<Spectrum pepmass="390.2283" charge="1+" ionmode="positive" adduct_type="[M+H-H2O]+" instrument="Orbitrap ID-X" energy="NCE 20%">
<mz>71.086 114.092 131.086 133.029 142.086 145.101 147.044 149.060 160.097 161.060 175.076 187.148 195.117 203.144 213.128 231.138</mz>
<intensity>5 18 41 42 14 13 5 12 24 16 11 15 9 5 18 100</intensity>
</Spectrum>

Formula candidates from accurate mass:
C18H30ClN9 (+0.8 ppm), C19H34FNO7 (-0.8 ppm), C22H33NO6 (+2.0 ppm), C16H34FN7S2 (+3.6 ppm); 25 CHNOPSFCl formulas within 5 ppm
Elemental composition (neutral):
C22H33NO6
Major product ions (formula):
231.138 C15H19O2+, 213.128 C15H17O+, 160.097 C7H14NO3+, 133.029 C8H5O2+, 131.086 C10H11+
What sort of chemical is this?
Naphthofurans
Anyone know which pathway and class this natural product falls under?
Terpenoids > Sesquiterpenoids > Drimane sesquiterpenoids
Give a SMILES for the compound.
C1(=O)OCC2(O)C1=CCC1C(C)(C)CCC(OC(=O)C(NC(C)=O)C(C)C)C12C
Any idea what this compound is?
Berkedrimane B
Natural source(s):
Penicillium solitum
